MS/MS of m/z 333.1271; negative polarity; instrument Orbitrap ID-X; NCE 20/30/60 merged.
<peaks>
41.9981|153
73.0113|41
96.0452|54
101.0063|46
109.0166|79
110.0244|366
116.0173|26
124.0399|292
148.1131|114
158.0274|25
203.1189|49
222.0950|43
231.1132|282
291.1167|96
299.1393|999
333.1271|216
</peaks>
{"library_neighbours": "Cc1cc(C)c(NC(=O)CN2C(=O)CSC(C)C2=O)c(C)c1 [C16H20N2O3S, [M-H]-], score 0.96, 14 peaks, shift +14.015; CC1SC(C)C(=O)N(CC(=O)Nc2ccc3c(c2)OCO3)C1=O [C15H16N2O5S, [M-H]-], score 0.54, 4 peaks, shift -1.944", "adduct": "[M-H]-", "candidate_formulas": "C15H24F2N2S2 (-1.6 ppm), C17H22N2O3S (-2.2 ppm), C14H24Cl2N4O (+5.0 ppm); 34 CHNOPSFCl formulas within 5 ppm", "formula": "C17H22N2O3S", "precursor_ion": "C17H21N2O3S-", "diagnostic_ions": "41.9981 = cyanate", "smiles": "CCCCc1ccc(NC(=O)CN2C(=O)CSC(C)C2=O)cc1"}
